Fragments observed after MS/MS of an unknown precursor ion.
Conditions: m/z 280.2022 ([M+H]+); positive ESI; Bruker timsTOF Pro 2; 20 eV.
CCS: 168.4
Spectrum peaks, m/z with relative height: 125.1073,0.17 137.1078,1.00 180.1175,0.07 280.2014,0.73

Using [M+H]+, the arithmetic 280.2022 - 1.0073 gives 279.1949 Da for M.
Considering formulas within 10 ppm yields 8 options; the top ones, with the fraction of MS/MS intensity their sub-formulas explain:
C15H25N3O2 +0.9 ppm, 95%
C8H25N9S -1.6 ppm, 19%
C13H30NO3P -5.0 ppm, 5%
C8H22FN9O +6.4 ppm, 14%
C13H24F3N3 +9.6 ppm, 14%
Most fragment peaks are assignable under C15H25N3O2, so it is kept (+0.9 ppm, RDBE 5).
Assigned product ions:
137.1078 C8H13N2+, loss of C7H13NO2
125.1073 C7H13N2+, loss of C8H13NO2
Result: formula C15H25N3O2, SMILES c1(C)nn(CC)c(C)c1CNC(=O)C(C)(O)C1CCC1
Without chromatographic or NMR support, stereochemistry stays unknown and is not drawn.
